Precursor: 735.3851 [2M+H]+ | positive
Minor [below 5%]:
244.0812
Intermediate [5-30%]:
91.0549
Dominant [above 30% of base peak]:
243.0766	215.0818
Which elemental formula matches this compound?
C21H25N3O3
Assign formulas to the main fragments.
243.0766 C13H11N2O3+, 215.0818 C12H11N2O2+, 91.0549 C7H7+
Any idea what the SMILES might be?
C(=O)(Cn1c(=O)ccn(Cc2ccccc2)c1=O)N1CC(C)(C)C1C1CC1
Name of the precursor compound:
1-benzyl-3-[2-(2-cyclopropyl-3,3-dimethylazetidin-1-yl)-2-oxoethyl]-1,2,3,4-tetrahydropyrimidine-2,4-dione
Instrument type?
Bruker timsTOF Pro 2
Collision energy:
60 eV
CCS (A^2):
265.6
